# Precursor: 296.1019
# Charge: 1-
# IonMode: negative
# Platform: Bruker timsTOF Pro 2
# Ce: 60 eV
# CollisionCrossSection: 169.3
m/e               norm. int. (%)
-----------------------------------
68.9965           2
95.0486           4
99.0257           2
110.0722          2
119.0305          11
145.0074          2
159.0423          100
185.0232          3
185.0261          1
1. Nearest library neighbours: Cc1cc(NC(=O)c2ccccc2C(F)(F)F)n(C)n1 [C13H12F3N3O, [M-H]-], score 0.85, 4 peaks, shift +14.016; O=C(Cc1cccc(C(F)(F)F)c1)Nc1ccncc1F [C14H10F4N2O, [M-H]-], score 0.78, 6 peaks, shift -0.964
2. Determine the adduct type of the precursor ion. [M-H]-
3. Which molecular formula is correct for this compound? C14H14F3N3O
4. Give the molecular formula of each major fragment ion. 159.0423 C8H6F3-, 119.0305 C8H4F-
5. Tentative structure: Cc1cc(NC(=O)Cc2cccc(C(F)(F)F)c2)n(C)n1
6. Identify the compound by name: N-(1,3-dimethyl-1H-pyrazol-5-yl)-2-[3-(trifluoromethyl)phenyl]acetamide
